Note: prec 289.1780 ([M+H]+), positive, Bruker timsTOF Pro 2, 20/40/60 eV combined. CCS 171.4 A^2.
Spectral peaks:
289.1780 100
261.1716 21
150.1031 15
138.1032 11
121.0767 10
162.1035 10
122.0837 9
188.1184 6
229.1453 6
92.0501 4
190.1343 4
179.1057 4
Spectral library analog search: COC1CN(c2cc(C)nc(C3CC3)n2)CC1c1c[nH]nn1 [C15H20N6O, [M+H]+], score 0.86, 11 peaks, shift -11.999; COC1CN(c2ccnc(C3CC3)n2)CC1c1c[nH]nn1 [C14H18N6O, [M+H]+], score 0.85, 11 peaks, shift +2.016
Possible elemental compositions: C12H25N4O2P (-2.7 ppm), C14H20N6O (+3.0 ppm), C16H26F2S (-5.6 ppm); 15 CHNOPSFCl formulas within 10 ppm
Write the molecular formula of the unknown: C14H20N6O
Annotation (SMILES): CCc1nc(C)cc(N2CC(OC)C(c3c[nH]nn3)C2)n1
